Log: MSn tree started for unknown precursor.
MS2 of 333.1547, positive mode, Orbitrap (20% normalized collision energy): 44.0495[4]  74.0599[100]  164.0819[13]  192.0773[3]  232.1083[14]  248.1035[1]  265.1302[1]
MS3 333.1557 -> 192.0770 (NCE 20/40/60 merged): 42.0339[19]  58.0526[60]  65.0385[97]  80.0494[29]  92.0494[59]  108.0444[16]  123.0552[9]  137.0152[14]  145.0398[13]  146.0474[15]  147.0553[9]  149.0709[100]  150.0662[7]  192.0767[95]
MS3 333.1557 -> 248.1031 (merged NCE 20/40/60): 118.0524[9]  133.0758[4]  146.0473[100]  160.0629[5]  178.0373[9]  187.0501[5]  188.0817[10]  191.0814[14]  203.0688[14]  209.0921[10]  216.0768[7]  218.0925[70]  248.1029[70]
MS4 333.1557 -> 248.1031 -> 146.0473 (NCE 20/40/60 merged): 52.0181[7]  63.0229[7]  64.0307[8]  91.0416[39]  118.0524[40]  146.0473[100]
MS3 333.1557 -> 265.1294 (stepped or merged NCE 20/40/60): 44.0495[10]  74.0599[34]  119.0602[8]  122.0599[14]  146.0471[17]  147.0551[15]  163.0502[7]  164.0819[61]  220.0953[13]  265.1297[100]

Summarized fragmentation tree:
C16H21N4O4+ -(C7H11NO2)-> C9H10N3O2+
C16H21N4O4+ -(C4H7NO)-> C12H14N3O3+ -(C4H8NO2)-> C8H6N2O+
C16H21N4O4+ -(C4H4O)-> C12H17N4O3+
- So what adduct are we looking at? [M+H]+
- Which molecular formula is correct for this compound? C16H20N4O4
- Identity: 2-amino-N-{4-[(5-cyclopropyl-1,2,4-oxadiazol-3-yl)methoxy]phenyl}-3-methoxypropanamide
- Proposed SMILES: COCC(N)C(=O)Nc1ccc(OCc2noc(C3CC3)n2)cc1
